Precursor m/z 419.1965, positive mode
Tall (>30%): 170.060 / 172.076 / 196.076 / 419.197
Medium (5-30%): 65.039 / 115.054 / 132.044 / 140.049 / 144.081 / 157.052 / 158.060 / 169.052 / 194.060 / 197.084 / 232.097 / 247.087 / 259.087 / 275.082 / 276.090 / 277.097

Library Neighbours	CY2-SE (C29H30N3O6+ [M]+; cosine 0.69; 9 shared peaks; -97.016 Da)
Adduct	[M+H]+
Formula	C25H26N2O4
Fragments	276.090 C17H12N2O2+; 275.082 C17H11N2O2+; 197.084 C13H11NO+; 196.076 C13H10NO+; 194.060 C13H8NO+; 172.076 C11H10NO+; 170.060 C11H8NO+; 158.060 C10H8NO+
Smiles	CCN1C(=CC=Cc2oc3ccccc3[n+]2CCCCCC(=O)[O-])Oc2ccccc21
Name	CY2
Instrument	Orbitrap ID-X, MSn scans merged into one pseudo-MS2
Collision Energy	stepped or merged NCE 20/40/60
